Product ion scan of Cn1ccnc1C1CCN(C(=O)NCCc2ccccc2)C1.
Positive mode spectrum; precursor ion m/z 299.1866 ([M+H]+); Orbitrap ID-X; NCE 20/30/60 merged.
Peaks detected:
# major
135.0916 [C8H11N2+] 178.0976 [C9H12N3O+] 299.1869 [C17H23N4O+]
# moderate
95.0603 [C5H7N2+] 120.0682 [C7H8N2+] 123.0916 [C7H11N2+] 133.0760 [C8H9N2+] 152.1182 [C8H14N3+]
